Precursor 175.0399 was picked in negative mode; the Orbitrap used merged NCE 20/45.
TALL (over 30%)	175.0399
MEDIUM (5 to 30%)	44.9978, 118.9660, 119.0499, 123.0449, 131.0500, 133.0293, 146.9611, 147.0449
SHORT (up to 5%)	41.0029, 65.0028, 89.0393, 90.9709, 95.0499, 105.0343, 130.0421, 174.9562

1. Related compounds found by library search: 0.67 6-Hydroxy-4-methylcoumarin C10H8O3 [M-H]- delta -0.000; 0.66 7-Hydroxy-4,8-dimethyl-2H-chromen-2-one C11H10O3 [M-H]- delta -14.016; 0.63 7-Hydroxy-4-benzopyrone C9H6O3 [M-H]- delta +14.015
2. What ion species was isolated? [M-H]-
3. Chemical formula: C10H8O3
4. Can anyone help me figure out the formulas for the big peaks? 147.0449 C9H7O2-; 133.0293 C8H5O2-; 131.0500 C9H7O-; 119.0499 C8H7O-
5. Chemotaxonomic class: Hydroxycoumarins
6. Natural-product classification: Shikimates and Phenylpropanoids / Coumarins / Simple coumarins
7. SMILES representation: Cc1cc(=O)oc2cc(O)ccc12
8. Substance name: 4-methylumbelliferone
9. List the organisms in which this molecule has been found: Ferula fukanensis
